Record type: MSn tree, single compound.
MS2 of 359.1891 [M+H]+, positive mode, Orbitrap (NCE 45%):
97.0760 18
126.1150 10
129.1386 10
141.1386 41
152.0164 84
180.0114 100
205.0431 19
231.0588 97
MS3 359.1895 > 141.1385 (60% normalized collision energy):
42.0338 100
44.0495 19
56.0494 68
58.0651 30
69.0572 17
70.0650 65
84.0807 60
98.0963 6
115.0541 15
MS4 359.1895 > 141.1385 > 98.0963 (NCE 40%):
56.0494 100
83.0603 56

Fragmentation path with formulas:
C19H27N4OS+ -(C11H10N2OS)-> C8H17N2+ -(C2H5N)-> C6H12N+
1. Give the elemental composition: C19H26N4OS
2. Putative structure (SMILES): CC(C)N1CCN(C2CCN(C(=O)c3nccc4ccsc34)C2)CC1
